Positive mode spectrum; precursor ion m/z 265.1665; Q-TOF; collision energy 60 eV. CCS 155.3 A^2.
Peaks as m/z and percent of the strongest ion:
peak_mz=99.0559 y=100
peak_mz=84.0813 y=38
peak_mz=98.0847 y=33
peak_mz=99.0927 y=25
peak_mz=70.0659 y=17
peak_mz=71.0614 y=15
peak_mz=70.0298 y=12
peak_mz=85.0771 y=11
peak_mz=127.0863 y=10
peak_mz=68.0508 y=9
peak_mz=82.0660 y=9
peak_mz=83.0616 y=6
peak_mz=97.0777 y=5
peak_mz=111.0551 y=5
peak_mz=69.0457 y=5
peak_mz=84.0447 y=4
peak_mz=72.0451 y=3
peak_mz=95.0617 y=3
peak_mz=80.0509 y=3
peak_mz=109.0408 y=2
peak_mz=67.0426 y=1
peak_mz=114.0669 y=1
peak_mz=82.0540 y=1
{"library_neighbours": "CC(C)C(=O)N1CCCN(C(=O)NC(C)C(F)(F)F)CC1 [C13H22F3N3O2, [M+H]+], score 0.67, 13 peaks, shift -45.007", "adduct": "[M+H]+", "neutral_mass": "264.1586", "formula": "C13H20N4O2", "fragments": "99.0927 C5H11N2+, 98.0847 C5H10N2+, 84.0813 C5H10N+, 70.0659 C4H8N+, 70.0298 C3H4NO+", "smiles": "CCC(=O)N1CCCN(c2nc(C3CC3)no2)CC1"}
